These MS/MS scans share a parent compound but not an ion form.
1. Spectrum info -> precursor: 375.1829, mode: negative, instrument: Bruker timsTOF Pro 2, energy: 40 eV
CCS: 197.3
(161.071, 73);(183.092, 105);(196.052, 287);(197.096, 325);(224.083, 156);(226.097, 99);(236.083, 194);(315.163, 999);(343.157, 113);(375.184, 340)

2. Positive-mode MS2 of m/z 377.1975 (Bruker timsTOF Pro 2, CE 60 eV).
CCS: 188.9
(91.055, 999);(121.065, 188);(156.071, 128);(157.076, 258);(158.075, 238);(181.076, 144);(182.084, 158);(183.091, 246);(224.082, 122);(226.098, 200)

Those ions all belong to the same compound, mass 376.1902 from 375.1829 as [M-H]-; 376.1902 from 377.1975 as [M+H]+.
- What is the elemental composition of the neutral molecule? C22H24N4O2
- Which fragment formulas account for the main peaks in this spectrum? from the [M+H]+ precursor, 226.098 C13H12N3O+; 183.091 C12H11N2+; 157.076 C10H9N2+; 121.065 C8H9O+; 91.055 C7H7+
- Identify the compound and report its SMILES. COc1ccccc1CN(C)C(=O)Nc1c2c(nn1-c1ccccc1)CCC2
